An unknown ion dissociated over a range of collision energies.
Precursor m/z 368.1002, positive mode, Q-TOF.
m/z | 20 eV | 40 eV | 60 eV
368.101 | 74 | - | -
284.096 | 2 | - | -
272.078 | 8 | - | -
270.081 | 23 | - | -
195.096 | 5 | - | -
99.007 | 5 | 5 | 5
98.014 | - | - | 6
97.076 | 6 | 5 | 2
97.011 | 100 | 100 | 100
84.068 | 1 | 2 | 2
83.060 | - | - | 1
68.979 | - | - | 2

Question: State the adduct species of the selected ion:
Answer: [M+H]+
Question: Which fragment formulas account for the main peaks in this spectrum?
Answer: 270.081 C12H14ClFN3O+; 97.011 C5H5S+
Question: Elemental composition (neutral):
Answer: C17H19ClFN3OS
Question: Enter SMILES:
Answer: O=C(CN1CCN(Cc2cccs2)CC1)Nc1ccc(F)cc1Cl
